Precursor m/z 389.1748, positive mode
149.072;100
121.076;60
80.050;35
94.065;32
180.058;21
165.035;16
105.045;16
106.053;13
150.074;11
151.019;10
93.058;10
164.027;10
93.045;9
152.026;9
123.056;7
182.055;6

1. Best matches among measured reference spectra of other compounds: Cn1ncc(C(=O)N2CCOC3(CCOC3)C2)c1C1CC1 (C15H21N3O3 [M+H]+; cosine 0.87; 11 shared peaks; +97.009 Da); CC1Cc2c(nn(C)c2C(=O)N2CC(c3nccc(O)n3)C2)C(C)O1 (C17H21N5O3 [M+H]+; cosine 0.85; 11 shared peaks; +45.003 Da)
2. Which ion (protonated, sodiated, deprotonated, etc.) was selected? [M+H]+
3. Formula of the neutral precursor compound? C20H25ClN4O2
4. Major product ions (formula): 180.058 C10H11ClN+; 149.072 C8H9N2O+; 121.076 C7H9N2+; 106.053 C6H6N2+; 105.045 C6H5N2+; 94.065 C6H8N+; 93.058 C6H7N+; 80.050 C5H6N+
5. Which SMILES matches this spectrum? CC1Cc2c(nn(C)c2C(=O)N2CCC(c3ccc(Cl)cn3)CC2)C(C)O1
6. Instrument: Bruker timsTOF Pro 2
7. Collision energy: 60 eV
8. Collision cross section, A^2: 202.1
